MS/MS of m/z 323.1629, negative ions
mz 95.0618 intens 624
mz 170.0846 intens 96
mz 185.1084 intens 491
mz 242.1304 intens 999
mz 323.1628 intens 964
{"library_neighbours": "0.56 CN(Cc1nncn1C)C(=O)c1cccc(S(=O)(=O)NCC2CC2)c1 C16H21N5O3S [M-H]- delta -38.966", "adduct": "[M-H]-", "neutral_mass": "324.1699", "candidate_formulas": "C19H23F3O (+0.2 ppm), C17H20N6O (+1.0 ppm), C19H29ClS (+7.2 ppm), C21H24O3 (-7.3 ppm); 34 CHNOPSFCl formulas within 10 ppm", "formula": "C17H20N6O", "rdbe": "11", "smiles": "Cc1cc(C)n(Cc2ccc(C(=O)N(C)Cc3nnc[nH]3)cc2)n1", "instrument": "Bruker timsTOF Pro 2", "collision_energy": "stepped 20/40/60 eV", "ccs": "188.2"}
